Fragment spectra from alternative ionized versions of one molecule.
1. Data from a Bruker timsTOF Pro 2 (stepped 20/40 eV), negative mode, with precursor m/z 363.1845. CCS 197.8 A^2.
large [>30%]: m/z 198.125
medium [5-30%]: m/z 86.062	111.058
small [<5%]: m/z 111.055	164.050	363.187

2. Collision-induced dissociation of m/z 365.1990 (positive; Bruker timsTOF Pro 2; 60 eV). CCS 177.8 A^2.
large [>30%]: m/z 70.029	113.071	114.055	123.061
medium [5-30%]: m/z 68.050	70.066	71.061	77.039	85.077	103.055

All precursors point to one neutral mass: 364.1918 from 363.1845 as [M-H]-; 364.1917 from 365.1990 as [M+H]+.
Q: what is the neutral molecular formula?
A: C18H25FN4O3
Q: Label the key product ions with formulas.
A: from the [M+H]+ precursor, 123.061 C8H8F+, 114.055 C5H8NO2+, 113.071 C5H9N2O+, 70.066 C4H8N+, 70.029 C3H4NO+
Q: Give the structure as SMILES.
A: Cc1ccc(CNC(=O)N2CCN(C(=O)N3CCOCC3)CC2)cc1F
